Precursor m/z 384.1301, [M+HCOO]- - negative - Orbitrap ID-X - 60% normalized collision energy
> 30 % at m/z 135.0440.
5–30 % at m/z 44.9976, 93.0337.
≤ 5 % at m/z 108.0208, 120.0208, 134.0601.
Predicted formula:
C16H21NO7
Write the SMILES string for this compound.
CC(=O)NC1C(Oc2ccc(C(C)=O)cc2)OC(CO)C(O)C1O
